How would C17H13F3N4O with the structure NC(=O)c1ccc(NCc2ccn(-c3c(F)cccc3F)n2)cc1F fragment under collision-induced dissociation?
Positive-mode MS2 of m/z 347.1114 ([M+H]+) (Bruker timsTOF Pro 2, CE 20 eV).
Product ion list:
mz = [138.0352, 193.0578, 304.1060, 330.0852, 347.1118];
RelativeIntensity = [12, 100, 13, 29, 17];
assignment = ["C7H5FNO+", "", "C16H13F3N3+", "C17H11F3N3O+", "C17H14F3N4O+"]
CCS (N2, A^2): 182.9
